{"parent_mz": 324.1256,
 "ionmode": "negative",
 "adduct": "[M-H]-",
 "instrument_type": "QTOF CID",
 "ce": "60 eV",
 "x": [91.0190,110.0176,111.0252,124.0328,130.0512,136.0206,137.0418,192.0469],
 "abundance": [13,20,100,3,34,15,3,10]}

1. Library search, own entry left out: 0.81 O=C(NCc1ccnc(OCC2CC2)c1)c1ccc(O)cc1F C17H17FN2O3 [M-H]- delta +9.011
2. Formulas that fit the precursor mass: C16H20FNO5 (+1.0 ppm), C9H17F6N5O (-2.6 ppm), C11H21ClFN5O3 (+3.6 ppm), C19H19NO4 (+4.5 ppm), C11H23N3O6S (+6.5 ppm); 44 CHNOPSFCl formulas within 10 ppm
3. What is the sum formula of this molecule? C16H20FNO5
4. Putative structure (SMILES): CC(C)(C)OC(=O)C1(NC(=O)c2ccc(O)c(F)c2)CCOC1
